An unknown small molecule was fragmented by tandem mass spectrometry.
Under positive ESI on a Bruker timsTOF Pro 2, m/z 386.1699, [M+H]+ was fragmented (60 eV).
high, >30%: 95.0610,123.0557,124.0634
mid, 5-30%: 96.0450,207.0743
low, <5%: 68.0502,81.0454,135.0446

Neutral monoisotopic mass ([M+H]+): 386.1699 - 1.0073 = 385.1626 Da
Of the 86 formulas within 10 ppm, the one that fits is C18H22F3N3O3 (+3.4 ppm, RDBE 8).
Sub-formulas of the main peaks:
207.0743 C8H10F3N2O+, loss of C10H13NO2
124.0634 C6H8N2O+, loss of C12H15F3NO2
123.0557 C6H7N2O+, loss of C12H16F3NO2
Everything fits c12cc(CN(CC)Cc3c(C)nn(C)c3OCC(F)(F)F)ccc1OCO2, a C18H22F3N3O3 molecule.
